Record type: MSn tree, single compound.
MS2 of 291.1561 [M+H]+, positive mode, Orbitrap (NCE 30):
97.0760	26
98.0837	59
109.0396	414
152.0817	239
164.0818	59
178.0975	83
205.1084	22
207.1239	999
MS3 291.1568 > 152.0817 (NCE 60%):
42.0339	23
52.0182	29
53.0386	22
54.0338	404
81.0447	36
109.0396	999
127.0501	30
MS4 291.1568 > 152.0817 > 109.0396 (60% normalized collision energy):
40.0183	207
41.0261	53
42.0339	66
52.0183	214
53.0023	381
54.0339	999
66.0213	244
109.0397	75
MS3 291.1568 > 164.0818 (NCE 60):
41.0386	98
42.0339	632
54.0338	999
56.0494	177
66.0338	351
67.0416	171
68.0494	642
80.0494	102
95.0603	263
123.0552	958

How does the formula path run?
C13H19N6O2+ -(C6H9N3O)-> C7H10N3O+ -(C2H5N)-> C5H5N2O+
C13H19N6O2+ -(C5H9N3O)-> C8H10N3O+
Formula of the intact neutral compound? C13H18N6O2
Identify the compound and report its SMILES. Cc1nc(CN2CCN(C(=O)c3ccnn3C)CC2)no1
